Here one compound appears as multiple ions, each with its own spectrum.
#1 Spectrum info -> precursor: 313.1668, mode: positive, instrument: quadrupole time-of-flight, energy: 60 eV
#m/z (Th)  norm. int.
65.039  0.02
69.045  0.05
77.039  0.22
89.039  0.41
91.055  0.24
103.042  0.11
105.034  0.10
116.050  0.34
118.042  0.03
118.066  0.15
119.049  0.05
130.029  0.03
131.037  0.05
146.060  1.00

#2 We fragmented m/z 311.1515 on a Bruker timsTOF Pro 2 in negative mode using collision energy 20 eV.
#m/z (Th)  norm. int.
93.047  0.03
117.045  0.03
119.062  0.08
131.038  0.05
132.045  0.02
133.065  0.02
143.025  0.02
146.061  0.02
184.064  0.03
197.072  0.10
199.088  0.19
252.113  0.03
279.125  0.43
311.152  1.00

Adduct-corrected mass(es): 312.1595 from 313.1668 as [M+H]+, 312.1588 from 311.1515 as [M-H]-.
Question: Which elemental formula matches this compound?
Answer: C17H20N4O2
Question: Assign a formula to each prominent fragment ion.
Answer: from the [M-H]- precursor, 279.125 C16H15N4O-, 199.088 C12H11N2O-, 197.072 C12H9N2O-, 184.064 C11H8N2O-, 119.062 C7H7N2-
Question: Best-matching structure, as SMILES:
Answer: COc1cc(CN2CC(OC)CC2c2ncc[nH]2)ccc1C#N
